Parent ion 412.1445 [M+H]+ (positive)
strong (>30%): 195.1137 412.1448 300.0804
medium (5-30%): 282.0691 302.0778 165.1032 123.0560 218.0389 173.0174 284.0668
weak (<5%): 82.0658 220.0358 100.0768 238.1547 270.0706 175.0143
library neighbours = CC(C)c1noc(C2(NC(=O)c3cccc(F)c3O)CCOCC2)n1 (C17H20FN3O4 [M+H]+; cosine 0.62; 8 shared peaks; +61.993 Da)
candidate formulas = C14H26ClF4N3O2S (+0.4 ppm), C19H23ClFN3O4 (+2.7 ppm), C15H24F6NO3P (-6.3 ppm); 158 CHNOPSFCl formulas within 10 ppm
formula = C19H23ClFN3O4
precursor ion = C19H24ClFN3O4+
smiles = CC(Oc1ccc(F)cc1Cl)C(=O)NC1(c2nc(C(C)C)no2)CCOCC1
instrument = Bruker timsTOF Pro 2
collision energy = 20 eV
ccs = 193.5
